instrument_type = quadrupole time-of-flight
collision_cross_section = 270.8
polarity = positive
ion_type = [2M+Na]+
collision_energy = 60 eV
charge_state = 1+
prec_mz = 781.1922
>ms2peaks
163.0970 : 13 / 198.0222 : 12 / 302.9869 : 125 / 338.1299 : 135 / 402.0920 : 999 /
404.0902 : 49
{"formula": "C17H21N3O3S2", "fragments": "302.9869 C11H8N2NaO3S2+", "groups": "amide; sulfone; benzene ring", "smiles": "O=C(CS(=O)(=O)Cc1nnc(-c2ccccc2)s1)NC1CCCCC1", "name": "N-cyclohexyl-2-[(5-phenyl-1,3,4-thiadiazol-2-yl)methanesulfonyl]acetamide"}
